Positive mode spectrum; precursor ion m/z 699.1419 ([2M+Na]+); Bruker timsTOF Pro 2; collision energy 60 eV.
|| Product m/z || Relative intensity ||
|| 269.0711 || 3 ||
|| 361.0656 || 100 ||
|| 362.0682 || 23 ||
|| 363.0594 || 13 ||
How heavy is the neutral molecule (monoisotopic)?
338.0759
Give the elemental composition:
C15H18N2O3S2
Which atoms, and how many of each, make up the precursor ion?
C30H36N4NaO6S4+
DBE:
8
Connectivity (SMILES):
CCN(C(=O)c1csc(C)n1)c1ccccc1S(=O)(=O)CC
